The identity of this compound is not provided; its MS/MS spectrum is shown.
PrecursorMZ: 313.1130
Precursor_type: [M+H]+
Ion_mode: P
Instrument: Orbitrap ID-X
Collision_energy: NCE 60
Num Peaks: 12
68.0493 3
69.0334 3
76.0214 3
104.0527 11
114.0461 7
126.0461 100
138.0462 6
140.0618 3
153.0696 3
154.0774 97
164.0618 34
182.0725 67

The [M+H]+ assignment implies a neutral mass of 313.1130 - 1.0073 = 312.1057 Da.
Mass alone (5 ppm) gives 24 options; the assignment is C13H17FN4O2S, error +0.3 ppm, RDBE 7.
Main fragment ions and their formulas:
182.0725 C8H9FN3O+, loss of C5H9NOS
164.0618 C8H7FN3+, loss of C5H11NO2S
154.0774 C7H9FN3+, loss of C6H9NO2S
138.0462 C6H5FN3+, loss of C7H13NO2S
126.0461 C5H5FN3+, loss of C8H13NO2S
114.0461 C4H5FN3+, loss of C9H13NO2S
104.0527 C4H10NS+, loss of C9H8FN3O2
69.0334 C4H5O+, loss of C9H13FN4OS
Identified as O=C(C1CN(c2ncc(F)cn2)CCO1)N1CCSCC1 (molecular formula C13H17FN4O2S).
Configuration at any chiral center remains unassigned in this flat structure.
